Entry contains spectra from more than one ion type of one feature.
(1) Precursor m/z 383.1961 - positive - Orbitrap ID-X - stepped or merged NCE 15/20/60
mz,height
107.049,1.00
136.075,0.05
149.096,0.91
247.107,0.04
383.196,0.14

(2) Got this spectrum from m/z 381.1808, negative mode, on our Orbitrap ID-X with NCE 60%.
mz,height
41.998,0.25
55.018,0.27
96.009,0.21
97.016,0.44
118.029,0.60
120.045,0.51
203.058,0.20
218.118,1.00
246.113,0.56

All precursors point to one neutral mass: 382.1888 from 383.1961 as [M+H]+; 382.1881 from 381.1808 as [M-H]-.
FORMULA	C22H26N2O4
FRAGMENTS	from the [M-H]- precursor, 246.113 C14H16NO3-; 218.118 C13H16NO2-; 120.045 C7H6NO-; 118.029 C7H4NO-; 97.016 C4H3NO2-
SMILES	CCCOc1ccc(CNC(=O)C2CC(=O)N(c3ccc(OC)cc3)C2)cc1
